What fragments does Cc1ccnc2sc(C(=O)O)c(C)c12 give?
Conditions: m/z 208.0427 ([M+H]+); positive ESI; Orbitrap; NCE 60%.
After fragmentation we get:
103.0539; 0.19 | 130.0648; 0.31 | 131.0726; 0.36 | 148.0212; 0.39 | 149.0291; 0.48 | 162.0369; 0.36 | 163.0447; 0.37 | 164.0526; 1.00
